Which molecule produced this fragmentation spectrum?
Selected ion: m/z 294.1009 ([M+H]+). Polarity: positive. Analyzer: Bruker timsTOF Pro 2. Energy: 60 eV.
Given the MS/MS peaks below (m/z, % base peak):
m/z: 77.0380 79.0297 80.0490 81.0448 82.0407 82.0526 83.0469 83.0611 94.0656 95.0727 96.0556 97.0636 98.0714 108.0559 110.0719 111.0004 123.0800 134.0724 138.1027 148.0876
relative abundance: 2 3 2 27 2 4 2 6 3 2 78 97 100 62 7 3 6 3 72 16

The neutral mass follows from [M+H]+ as 294.1009 - 1.0073 = 293.0936 Da.
Entry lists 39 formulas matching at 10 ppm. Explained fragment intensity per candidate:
C9H13F2N5O4 +0.2 ppm, 100%
C7H16ClN9S -0.6 ppm, 100%
C14H16ClN3O2 +1.8 ppm, 100%
C13H16N3O3P +2.4 ppm, 100%
C12H15N5O2S -3.5 ppm, 100%
Fragment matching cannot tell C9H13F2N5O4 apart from C14H16ClN3O2; the correct formula is C14H16ClN3O2 (+1.8 ppm, RDBE 8).
Explained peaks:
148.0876 C8H10N3+, loss of C6H7ClO2
138.1027 C7H12N3+, loss of C7H5ClO2
108.0559 C5H6N3+, loss of C9H11ClO2
98.0714 C4H8N3+, loss of C10H9ClO2
96.0556 C4H6N3+, loss of C10H11ClO2
83.0611 C4H7N2+, loss of C10H10ClNO2
81.0448 C4H5N2+, loss of C10H12ClNO2
Best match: Cn1ccc(NC(=O)C(C)(C)Oc2ccc(Cl)cc2)n1 [C14H16ClN3O2]
